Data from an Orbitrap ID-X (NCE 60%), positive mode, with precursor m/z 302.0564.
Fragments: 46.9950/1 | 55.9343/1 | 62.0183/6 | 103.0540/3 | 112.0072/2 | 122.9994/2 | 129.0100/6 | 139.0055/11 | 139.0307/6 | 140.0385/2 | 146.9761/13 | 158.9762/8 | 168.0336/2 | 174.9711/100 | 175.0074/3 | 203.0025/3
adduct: [M+H]+
formula: C11H13Cl2N5O
smiles: CCOc1c(Cl)cc(Cl)cc1CNc1nnnn1C
